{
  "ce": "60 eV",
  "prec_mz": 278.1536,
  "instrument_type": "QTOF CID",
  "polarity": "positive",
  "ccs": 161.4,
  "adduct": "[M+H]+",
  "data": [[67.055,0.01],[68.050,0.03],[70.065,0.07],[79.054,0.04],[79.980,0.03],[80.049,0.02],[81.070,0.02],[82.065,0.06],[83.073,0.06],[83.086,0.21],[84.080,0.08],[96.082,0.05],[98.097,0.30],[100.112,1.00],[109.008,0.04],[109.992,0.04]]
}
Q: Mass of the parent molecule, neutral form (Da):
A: 277.1460
Q: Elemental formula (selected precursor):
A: C11H24N3O3S+
Q: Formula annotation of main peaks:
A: 100.112 C6H14N+, 98.097 C6H12N+, 84.080 C5H10N+, 83.086 C6H11+, 70.065 C4H8N+
Q: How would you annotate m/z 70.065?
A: C4H8N+
Q: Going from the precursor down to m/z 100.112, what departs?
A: C5H10N2O3S
Q: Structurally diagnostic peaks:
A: 84.080 = tetrahydropyridinium (piperidine type)
Q: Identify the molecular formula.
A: C11H23N3O3S
Q: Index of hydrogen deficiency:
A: 2
Q: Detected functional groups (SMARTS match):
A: amide; sulfonamide; piperidine
Q: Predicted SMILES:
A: N(CC(=O)NCCC)S(=O)(=O)N1CCCCC1C
Q: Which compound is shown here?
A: 2-{[(2-methylpiperidin-1-yl)sulfonyl]amino}-N-propylacetamide
